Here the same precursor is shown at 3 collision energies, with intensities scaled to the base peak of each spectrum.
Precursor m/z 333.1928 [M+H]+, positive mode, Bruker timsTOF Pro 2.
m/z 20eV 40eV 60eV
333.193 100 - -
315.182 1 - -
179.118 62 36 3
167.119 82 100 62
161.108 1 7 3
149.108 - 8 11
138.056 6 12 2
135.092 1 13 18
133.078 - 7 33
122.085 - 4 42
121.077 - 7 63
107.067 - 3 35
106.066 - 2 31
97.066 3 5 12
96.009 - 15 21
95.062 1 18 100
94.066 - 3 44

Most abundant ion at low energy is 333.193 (C17H25N4O3+); at high energy it is 95.062 (C5H7N2+).
{"fragments": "179.118 C10H15N2O+; 167.119 C9H15N2O+; 149.108 C9H13N2+; 138.056 C7H8NO2+; 135.092 C8H11N2+; 133.078 C8H9N2+; 122.085 C7H10N2+; 121.077 C7H9N2+", "formula": "C17H24N4O3", "smiles": "CC(C)c1nocc1C(=O)NCC1CCCOC1c1ccnn1C", "name": "rac-N-{[(2R,3S)-2-(1-methyl-1H-pyrazol-5-yl)oxan-3-yl]methyl}-3-(propan-2-yl)-1,2-oxazole-4-carboxamide"}
